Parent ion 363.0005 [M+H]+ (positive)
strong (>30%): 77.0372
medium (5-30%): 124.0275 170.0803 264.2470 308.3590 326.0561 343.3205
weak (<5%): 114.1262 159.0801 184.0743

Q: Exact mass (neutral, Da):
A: 361.9936
Q: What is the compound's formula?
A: C12H15BrN2O4S
Q: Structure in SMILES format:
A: CN1CCN(S(=O)(=O)c2ccc(C(=O)O)cc2Br)CC1
Q: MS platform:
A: Bruker timsTOF Pro 2
Q: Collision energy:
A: 60 eV
Q: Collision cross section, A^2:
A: 193.7
